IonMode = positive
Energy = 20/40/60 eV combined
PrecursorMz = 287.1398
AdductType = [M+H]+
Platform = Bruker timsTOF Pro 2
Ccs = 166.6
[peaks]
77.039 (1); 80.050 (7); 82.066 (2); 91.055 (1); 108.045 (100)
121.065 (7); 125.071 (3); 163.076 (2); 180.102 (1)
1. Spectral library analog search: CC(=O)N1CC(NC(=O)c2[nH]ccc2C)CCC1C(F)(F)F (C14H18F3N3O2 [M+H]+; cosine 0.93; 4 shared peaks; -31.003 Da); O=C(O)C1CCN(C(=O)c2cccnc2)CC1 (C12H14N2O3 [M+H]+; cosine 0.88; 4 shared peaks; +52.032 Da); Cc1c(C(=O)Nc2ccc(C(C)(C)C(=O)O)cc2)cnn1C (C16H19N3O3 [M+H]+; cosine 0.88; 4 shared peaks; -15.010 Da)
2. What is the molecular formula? C16H18N2O3
3. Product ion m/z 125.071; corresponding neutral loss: C10H10O2
4. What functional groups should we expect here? ester; amide; methoxy; benzene ring
5. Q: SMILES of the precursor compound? COC(=O)CC(NC(=O)c1c[nH]cc1C)c1ccccc1
6. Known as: methyl 3-[(4-methyl-1H-pyrrol-3-yl)formamido]-3-phenylpropanoate
